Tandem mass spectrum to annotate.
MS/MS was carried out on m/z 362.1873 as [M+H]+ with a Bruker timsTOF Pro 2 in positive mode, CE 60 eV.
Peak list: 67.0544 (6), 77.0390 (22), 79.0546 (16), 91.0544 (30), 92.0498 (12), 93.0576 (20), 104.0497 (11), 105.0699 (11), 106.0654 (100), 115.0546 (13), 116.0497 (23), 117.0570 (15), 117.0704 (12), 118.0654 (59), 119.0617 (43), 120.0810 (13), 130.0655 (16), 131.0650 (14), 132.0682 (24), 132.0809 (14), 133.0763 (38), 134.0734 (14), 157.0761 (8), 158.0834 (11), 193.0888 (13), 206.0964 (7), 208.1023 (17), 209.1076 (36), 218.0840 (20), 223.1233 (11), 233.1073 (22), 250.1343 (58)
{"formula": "C22H23N3O2", "smiles": "Cc1ccc(-c2cc(NC(=O)C3CCOCC3)n(-c3ccccc3)n2)cc1"}
